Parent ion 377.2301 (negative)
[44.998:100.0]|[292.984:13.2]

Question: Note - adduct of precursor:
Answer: [M+HCOO]-
Question: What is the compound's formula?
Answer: C17H28N6O
Question: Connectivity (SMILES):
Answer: CN1CCN(C(=O)NCc2ccnc(N3CCN(C)CC3)c2)CC1
Question: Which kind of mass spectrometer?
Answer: Orbitrap ID-X
Question: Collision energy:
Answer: NCE 15/20/60 merged
